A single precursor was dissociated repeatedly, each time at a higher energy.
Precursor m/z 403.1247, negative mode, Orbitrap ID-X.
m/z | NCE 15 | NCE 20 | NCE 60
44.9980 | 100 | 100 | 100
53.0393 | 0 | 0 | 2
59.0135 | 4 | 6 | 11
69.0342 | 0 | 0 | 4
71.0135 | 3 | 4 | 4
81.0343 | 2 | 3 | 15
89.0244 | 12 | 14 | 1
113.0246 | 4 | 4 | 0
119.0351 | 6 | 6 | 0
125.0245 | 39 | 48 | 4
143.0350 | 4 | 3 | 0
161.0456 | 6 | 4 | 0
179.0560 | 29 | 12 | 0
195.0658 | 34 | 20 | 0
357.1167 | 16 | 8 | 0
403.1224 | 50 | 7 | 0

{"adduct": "[M+HCOO]-", "fragments": "195.0658 C10H11O4-; 179.0560 C6H11O6-; 125.0245 C6H5O3-; 89.0244 C3H5O3-; 81.0343 C5H5O-; 59.0135 C2H3O2-; 44.9980 CHO2-", "formula": "C16H22O9", "np_class": "Terpenoids / Monoterpenoids / Secoiridoid monoterpenoids", "smiles": "C1(OC2OC=C3C(=O)OCCC3C2C=C)OC(CO)C(O)C(O)C1O", "name": "Sweroside"}
